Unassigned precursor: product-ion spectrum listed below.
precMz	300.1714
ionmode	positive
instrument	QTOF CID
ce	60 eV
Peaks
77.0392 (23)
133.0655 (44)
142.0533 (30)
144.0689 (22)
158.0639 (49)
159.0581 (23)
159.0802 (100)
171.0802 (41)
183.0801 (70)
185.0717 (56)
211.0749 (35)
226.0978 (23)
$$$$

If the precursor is [M+H]+, then M = 300.1714 - 1.0073 = 299.1641 Da.
Considering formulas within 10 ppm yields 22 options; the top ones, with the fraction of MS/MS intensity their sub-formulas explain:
C17H21N3O2 +2.5 ppm, 86%
C10H18FN9O +7.7 ppm, 86%
C12H19F2N7 -9.6 ppm, 55%
Rather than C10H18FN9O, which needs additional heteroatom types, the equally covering C17H21N3O2 is selected (+2.5 ppm, RDBE 9).
Main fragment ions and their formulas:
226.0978 C13H12N3O+, loss of C4H10O
185.0717 C11H9N2O+, loss of C6H13NO
144.0689 C9H8N2+, loss of C8H14NO2
142.0533 C9H6N2+, loss of C8H16NO2
77.0392 C6H5+, loss of C11H17N3O2; phenyl
The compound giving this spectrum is 2-({[4-(4-methoxyphenyl)pyrimidin-2-yl]amino}methyl)pent-4-en-1-ol, C17H21N3O2, SMILES C=CCC(CO)CNc1nccc(-c2ccc(OC)cc2)n1.
